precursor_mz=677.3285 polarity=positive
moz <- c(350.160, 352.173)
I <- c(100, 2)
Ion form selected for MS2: [2M+Na]+
Which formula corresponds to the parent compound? C17H21N5O2
MS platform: Bruker timsTOF Pro 2
Collision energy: stepped 20/40/60 eV
CCS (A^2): 262.5
